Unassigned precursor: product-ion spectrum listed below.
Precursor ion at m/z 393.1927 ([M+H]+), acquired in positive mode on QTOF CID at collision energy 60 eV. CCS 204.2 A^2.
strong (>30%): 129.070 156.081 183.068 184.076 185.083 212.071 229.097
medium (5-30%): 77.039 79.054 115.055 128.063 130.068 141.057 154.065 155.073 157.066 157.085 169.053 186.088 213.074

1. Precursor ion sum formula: C22H25N4O3+
2. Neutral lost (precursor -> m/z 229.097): C9H12N2O
3. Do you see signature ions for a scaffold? 77.039 = phenyl
4. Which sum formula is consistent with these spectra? C22H24N4O3
5. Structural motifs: amide; alcohol; benzene ring; pyridine; pyrazole
6. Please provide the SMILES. Cc1ccc(C(=O)NC2CC(Cn3cccn3)CC2O)cc1Oc1ccncc1
